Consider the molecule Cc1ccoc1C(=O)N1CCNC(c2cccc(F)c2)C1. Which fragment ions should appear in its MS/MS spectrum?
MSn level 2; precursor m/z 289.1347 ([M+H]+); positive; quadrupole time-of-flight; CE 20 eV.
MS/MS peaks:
Small peaks: 246.093. Mid-size peaks: 289.135,109.029,272.108. Big peaks: 152.071.
